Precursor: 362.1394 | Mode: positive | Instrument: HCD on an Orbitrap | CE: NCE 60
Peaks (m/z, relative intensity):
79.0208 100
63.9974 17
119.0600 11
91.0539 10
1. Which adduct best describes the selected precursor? [M+Na]+
2. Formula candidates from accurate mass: C15H27F2NOS2 (-0.1 ppm), C17H25NO4S (-0.7 ppm), C11H26N5O3PS (+2.3 ppm), C18H26FNS2 (+3.3 ppm); 21 CHNOPSFCl formulas within 5 ppm
3. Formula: C17H25NO4S
4. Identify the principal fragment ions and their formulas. 91.0539 C7H7+
5. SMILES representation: C=CC(C)C(NS(=O)(=O)c1ccc(C)cc1)C(=O)OC(C)(C)C
